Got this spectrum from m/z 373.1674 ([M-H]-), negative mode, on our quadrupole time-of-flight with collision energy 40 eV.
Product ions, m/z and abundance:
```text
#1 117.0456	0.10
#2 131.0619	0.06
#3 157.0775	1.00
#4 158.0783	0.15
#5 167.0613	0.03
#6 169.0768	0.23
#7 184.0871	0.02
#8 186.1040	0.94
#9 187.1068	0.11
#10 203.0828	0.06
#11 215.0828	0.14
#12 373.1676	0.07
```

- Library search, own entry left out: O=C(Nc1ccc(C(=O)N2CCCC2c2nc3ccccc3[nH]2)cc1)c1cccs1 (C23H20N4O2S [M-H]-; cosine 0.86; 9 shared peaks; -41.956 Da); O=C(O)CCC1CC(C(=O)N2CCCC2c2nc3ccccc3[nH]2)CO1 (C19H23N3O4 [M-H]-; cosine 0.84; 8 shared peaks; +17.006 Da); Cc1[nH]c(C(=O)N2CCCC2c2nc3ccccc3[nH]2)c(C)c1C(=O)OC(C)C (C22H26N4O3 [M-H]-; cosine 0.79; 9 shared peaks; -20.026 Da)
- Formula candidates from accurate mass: C14H24ClFN8O (+0.3 ppm), C13H24FN8O2P (+0.8 ppm), C22H22N4O2 (+1.1 ppm), C12H20F2N10O2 (+2.1 ppm); 81 CHNOPSFCl formulas within 10 ppm
- Elemental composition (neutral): C22H22N4O2
- Which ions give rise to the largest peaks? 215.0828 C12H11N2O2-, 186.1040 C11H12N3-, 169.0768 C11H9N2-, 157.0775 C10H9N2-, 117.0456 C7H5N2-
- How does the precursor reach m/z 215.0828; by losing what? C10H10N2
- Compute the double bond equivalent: 14
- Structure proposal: O=C(Nc1ccc(C(=O)N2CCCC2c2nc3ccccc3[nH]2)cc1)C1CC1
